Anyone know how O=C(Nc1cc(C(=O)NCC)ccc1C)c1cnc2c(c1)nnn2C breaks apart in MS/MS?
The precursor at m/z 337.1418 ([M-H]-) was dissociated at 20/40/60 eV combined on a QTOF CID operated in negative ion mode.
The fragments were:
**big peaks (30-100%)** 337.142 [C17H17N6O2-], 293.105
**mid-size peaks (5-30%)** 279.090 [C15H11N4O2-], 266.115, 265.110, 203.083 [C11H11N2O2-], 90.023
**small peaks (0-5%)** 277.110, 277.082, 207.045, 132.045 [C8H6NO-], 91.031
CCS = 188.7
